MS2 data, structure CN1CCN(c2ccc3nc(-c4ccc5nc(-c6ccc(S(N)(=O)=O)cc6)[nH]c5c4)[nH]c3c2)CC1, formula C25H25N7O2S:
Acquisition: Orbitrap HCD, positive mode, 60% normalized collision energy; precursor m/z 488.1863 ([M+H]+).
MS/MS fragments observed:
Intense [30-100%]: 58.065 70.065 72.081 87.044 131.060 133.076 351.149 408.208 431.129 488.187.
